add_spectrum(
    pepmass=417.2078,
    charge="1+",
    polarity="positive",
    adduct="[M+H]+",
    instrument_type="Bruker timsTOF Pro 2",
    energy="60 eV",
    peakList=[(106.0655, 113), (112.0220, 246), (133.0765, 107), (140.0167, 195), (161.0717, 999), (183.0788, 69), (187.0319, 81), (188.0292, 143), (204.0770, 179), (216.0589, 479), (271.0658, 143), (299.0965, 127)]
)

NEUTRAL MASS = 416.1994
PRECURSOR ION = C20H29N6O2S+
FRAGMENTS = 161.0717 C9H9N2O+, 140.0167 C6H6NOS+, 112.0220 C5H6NS+
FORMULA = C20H28N6O2S
RDBE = 10
GROUPS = amide; tertiary amine; piperazine; pyrazole; thiazole
SMILES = CCc1ncc(C(=O)NCC2CCn3ncc(C(=O)N4CCN(C)CC4)c3C2)s1
